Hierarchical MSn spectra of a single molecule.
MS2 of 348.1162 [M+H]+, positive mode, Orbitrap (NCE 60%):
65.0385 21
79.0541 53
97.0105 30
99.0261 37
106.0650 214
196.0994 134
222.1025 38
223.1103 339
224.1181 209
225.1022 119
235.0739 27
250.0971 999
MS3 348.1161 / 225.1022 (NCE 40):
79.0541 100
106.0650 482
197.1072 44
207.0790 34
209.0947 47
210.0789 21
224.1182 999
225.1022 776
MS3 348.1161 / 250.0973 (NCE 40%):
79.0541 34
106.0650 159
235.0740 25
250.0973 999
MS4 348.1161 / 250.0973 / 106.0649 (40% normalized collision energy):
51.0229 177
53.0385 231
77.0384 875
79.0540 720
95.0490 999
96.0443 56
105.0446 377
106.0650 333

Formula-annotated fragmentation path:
C20H18N3OS+, minus C5H6S gives C15H12N3O+, minus C8H4N2O gives C7H8N+
FORMULA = C20H17N3OS
SMILES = c1cc(C)cc2[nH]c(-c3ccc(NC(=O)Cc4cccs4)cc3)nc12
